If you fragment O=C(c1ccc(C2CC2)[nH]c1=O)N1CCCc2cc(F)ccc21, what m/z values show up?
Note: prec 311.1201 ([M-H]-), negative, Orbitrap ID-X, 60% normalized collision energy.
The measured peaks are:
# +++ >30%
183.0117
# ++ 5-30%
44.9978 / 146.0410 / 148.0564 / 184.0195
# + <5%
119.0500 / 150.0722 / 197.0277
